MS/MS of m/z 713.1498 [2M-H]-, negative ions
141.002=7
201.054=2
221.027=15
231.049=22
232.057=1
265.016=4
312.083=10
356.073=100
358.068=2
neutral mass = 357.0783
formula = C17H15N3O4S
smiles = O=C(O)c1ccc(S(=O)(=O)Nc2cnn(Cc3ccccc3)c2)cc1
instrument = Bruker timsTOF Pro 2
collision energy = stepped 20/40/60 eV
ccs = 244.7
